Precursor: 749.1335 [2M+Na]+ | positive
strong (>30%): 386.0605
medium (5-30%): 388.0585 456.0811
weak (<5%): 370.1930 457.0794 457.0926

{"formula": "C16H17N3O3S2", "fragments": "386.0605 C16H17N3NaO3S2+", "instrument": "Bruker timsTOF Pro 2", "collision_energy": "stepped 20/40/60 eV", "ccs": "275.0"}
